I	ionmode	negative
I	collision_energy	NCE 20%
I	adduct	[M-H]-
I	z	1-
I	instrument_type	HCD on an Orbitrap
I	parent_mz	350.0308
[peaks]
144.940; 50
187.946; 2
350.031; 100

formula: C15H15BrFN3O
fragments: 144.940 C3H2BrN2-
smiles: O=C(c1[nH]ncc1Br)N1CCCC1Cc1cccc(F)c1
